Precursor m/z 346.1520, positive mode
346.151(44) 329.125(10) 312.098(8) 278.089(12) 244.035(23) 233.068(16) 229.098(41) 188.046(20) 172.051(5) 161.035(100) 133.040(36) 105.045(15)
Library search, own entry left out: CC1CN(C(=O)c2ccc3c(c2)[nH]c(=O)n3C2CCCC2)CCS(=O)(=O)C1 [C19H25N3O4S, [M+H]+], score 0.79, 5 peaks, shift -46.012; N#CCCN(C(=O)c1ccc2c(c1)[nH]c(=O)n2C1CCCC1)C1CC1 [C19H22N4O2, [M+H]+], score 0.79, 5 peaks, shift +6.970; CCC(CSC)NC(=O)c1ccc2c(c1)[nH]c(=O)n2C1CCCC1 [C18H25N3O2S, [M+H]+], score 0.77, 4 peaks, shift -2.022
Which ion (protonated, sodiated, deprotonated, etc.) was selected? [M+H]+
Monoisotopic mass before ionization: 345.1437
Possible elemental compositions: C12H26F2N3O2PS (-1.2 ppm), C16H19N5O4 (+3.0 ppm), C10H20N9O3P (+5.9 ppm), C13H21ClFN7O (-9.5 ppm); 55 CHNOPSFCl formulas within 10 ppm
Molecular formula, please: C16H19N5O4
Give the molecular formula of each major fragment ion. 244.035 C11H6N3O4+; 229.098 C13H13N2O2+; 188.046 C9H6N3O2+; 161.035 C8H5N2O2+; 133.040 C7H5N2O+
Give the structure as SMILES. C1(n2c(=O)[nH]c3cc(C(=O)NC(C(N)=O)C(N)=O)ccc32)CCCC1
Which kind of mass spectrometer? Bruker timsTOF Pro 2
Which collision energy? 20/40/60 eV combined
CCS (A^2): 191.0
